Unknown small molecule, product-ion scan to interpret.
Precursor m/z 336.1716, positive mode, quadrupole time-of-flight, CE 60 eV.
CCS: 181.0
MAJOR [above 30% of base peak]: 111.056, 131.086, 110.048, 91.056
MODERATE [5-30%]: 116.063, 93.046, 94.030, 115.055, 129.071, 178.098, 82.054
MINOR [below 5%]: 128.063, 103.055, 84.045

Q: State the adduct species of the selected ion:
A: [M+H]+
Q: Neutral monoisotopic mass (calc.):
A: 335.1634
Q: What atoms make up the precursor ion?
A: C20H22N3O2+
Q: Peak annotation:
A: 131.086 C10H11+, 116.063 C9H8+, 111.056 C5H7N2O+, 110.048 C5H6N2O+, 91.056 C7H7+
Q: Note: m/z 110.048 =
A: C5H6N2O+
Q: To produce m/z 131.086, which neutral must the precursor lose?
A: C10H11N3O2
Q: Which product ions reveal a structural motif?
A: 91.056 = benzyl/tropylium
Q: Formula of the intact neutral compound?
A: C20H21N3O2
Q: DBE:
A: 12
Q: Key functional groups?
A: amide; nitrile; benzene ring; pyridine
Q: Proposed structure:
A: N#CCCCOc1cccnc1NC(=O)Cc1ccc2c(c1)CCC2
